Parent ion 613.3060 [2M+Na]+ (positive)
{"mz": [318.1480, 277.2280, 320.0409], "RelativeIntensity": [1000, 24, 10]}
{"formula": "C19H21NO2", "instrument": "Bruker timsTOF Pro 2", "collision_energy": "40 eV", "ccs": "240.5"}
